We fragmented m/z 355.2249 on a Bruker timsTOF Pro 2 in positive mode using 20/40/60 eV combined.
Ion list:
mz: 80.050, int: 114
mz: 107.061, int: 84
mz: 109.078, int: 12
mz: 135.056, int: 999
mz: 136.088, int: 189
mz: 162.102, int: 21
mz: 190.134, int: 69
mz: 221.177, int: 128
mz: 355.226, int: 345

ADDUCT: [M+H]+
PRECURSOR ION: C19H27N6O+
FRAGMENTS: 221.177 C12H21N4+, 136.088 C7H10N3+, 135.056 C7H7N2O+, 107.061 C6H7N2+, 80.050 C5H6N+
FORMULA: C19H26N6O
GROUPS: amide; aniline nitrogen; pyridine; piperidine; pyrimidine
SMILES: CNc1ccc(C(=O)N(C)C2CCN(c3cc(C)nc(C)n3)CC2)cn1
